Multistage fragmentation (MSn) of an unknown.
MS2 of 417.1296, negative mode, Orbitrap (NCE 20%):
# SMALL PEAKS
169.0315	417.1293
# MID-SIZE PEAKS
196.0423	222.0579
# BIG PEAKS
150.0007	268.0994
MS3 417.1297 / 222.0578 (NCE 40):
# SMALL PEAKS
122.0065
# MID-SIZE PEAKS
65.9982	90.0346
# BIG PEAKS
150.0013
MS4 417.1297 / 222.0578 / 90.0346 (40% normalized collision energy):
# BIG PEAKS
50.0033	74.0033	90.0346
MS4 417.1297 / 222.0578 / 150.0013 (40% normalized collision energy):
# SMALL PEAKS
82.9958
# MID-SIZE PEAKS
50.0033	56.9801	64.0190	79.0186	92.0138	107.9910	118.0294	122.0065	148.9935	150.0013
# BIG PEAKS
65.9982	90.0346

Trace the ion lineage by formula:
C21H25N2O3S2-, minus C10H13NOS gives C11H12NO2S-, minus C4H8O gives C7H4NOS-
ADDUCT	[M-H]-
FORMULA	C21H26N2O3S2
SMILES	c1cccc(CNC(=S)Nc2sc3c(c2C(=O)OCC)CC(C)(CC)OC3)c1
